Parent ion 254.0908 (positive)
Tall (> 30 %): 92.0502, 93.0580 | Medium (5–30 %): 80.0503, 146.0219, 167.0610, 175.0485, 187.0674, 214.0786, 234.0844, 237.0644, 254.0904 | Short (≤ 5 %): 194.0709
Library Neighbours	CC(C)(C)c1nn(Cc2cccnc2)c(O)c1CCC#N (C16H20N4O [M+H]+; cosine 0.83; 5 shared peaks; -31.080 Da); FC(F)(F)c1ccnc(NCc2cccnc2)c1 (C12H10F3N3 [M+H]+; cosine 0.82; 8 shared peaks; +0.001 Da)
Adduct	[M+H]+
Candidate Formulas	C7H8FN9O (-0.2 ppm), C12H10F3N3 (+3.3 ppm), C11H15ClF3N (-3.9 ppm); 15 CHNOPSFCl formulas within 10 ppm
Formula	C12H10F3N3
Groups	pyridine, trifluoromethyl
Smiles	FC(F)(F)c1ccc(NCc2cccnc2)nc1
Name	N-[(pyridin-3-yl)methyl]-5-(trifluoromethyl)pyridin-2-amine
Instrument	Bruker timsTOF Pro 2
Collision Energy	40 eV
Ccs	157.1
